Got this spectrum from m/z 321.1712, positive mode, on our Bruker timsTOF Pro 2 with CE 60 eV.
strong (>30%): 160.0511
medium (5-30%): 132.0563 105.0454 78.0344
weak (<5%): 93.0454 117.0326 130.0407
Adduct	[M+H]+
Formula	C19H20N4O
Smiles	Cc1ccn2ncc(C(=O)N3CCC(c4ccccc4C)C3)c2n1
Name	3-(2-methylphenyl)-1-{5-methylpyrazolo[1,5-a]pyrimidine-3-carbonyl}pyrrolidine
